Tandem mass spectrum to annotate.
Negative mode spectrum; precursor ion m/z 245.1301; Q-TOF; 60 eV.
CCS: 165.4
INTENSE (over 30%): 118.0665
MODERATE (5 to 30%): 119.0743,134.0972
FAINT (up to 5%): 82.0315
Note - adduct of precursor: [M-H]-
Give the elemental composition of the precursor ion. C14H17N2O2-
Q: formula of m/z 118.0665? C8H8N-
MolecularFormula: C14H18N2O2
Candidate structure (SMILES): CC(C)c1cccc(NC(=O)C2CCC(=O)N2)c1
Library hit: 5-oxo-N-[3-(propan-2-yl)phenyl]pyrrolidine-2-carboxamide
